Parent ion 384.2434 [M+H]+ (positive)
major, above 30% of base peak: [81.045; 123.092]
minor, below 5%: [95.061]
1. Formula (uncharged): C18H33N5O2S
2. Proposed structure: CCCn1cc(CN2CCCN(S(=O)(=O)N3CCCC(C)C3)CC2)cn1
3. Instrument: Bruker timsTOF Pro 2
4. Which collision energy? 60 eV
5. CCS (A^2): 193.7
